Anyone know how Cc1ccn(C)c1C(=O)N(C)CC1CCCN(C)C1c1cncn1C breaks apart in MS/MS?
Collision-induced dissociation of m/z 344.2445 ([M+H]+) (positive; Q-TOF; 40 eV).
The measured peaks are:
[83.0615,0.07] [C4H7N2+] [94.0660,0.08] [C6H8N+] [95.0614,0.04] [C5H7N2+] [95.0734,0.02] [C6H9N+] [96.0809,0.02] [C6H10N+] [108.0816,0.02] [C7H10N+] [110.0972,0.90] [C7H12N+] [122.0606,1.00] [C7H8NO+] [135.0924,0.13] [C8H11N2+] [149.1087,0.02] [C9H13N2+] [161.1083,0.08] [C10H13N2+] [192.1503,0.11] [C11H18N3+]
CCS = 261.6
